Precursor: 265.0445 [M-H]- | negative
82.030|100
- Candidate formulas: C9H9F3N2O4 (+1.3 ppm), C13H15O2PS (-4.7 ppm), C10H10F4N2S (+6.4 ppm); 41 CHNOPSFCl formulas within 10 ppm
- Molecular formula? C9H9F3N2O4
- What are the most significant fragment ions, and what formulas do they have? 82.030 C4H4NO-
- Assigned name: 4,4,4-trifluoro-3-[(5-methyl-1,2-oxazol-3-yl)formamido]butanoic acid
- Give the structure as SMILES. c1(C(=O)NC(CC(=O)O)C(F)(F)F)cc(C)on1
- Instrument: Bruker timsTOF Pro 2
- Collision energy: 60 eV
- CCS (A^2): 152.5
